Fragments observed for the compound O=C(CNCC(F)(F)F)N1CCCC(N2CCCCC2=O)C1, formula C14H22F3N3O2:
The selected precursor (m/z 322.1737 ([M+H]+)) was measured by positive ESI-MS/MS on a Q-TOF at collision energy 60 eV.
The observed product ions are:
82.0655;83 C5H8N+
84.0815;1000 C5H10N+
92.0312;729 C3H4F2N+
96.0813;63 C6H10N+
100.0761;228 C5H10NO+
112.0376;951 C3H5F3N+
124.0768;52
165.1391;24 C10H17N2+
CCS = 167.1
